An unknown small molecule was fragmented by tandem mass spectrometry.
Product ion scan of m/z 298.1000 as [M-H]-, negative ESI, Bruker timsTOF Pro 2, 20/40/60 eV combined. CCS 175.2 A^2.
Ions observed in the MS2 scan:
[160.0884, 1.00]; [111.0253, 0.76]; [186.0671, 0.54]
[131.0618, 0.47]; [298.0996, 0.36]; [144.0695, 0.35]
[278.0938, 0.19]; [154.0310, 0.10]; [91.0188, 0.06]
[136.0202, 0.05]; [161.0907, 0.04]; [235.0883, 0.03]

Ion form [M-H]-; neutral M computed as 298.1000 + 1.0073 = 299.1073.
We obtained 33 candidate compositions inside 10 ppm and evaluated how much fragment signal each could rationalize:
C16H14FN3O2 +0.9 ppm, 99%
C13H15F2N3O3 -2.9 ppm, 100%
C9H11F2N9O +6.1 ppm, 100%
NOTE: C16H14FN3O2 and C13H15F2N3O3 tie on coverage -> reporting C16H14FN3O2 (+0.9 ppm, RDBE 11)
Peak-by-peak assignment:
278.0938 C16H12N3O2-, loss of hydrogen fluoride (FH)
186.0671 C10H8N3O-, loss of C6H5FO
160.0884 C9H10N3-, loss of C7H3FO2
154.0310 C7H5FNO2-, loss of C9H8N2
144.0695 C9H8N2-, loss of C7H5FNO2
136.0202 C7H3FNO-, loss of C9H10N2O
131.0618 C8H7N2-, loss of C8H6FNO2
111.0253 C6H4FO-, loss of C10H9N3O
91.0188 C6H3O-, loss of C10H10FN3O
The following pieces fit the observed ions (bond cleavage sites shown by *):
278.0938 *c1cc(O)ccc1C(=O)NCc1nc2c(C)cccc2[nH]1
186.0671 *C(=O)NCc1nc2c(C)cccc2[nH]1
160.0884 *NCc1nc2c(C)cccc2[nH]1
154.0310 *NC(=O)c1ccc(O)cc1F
The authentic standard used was 2-fluoro-4-hydroxy-N-[(4-methyl-1H-1,3-benzodiazol-2-yl)methyl]benzamide, C16H14FN3O2, SMILES Cc1cccc2[nH]c(CNC(=O)c3ccc(O)cc3F)nc12.
